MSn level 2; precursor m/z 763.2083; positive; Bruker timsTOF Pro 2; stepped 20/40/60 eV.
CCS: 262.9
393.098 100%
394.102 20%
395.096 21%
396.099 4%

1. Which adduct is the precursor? [2M+Na]+
2. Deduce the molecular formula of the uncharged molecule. C20H19ClN2O3
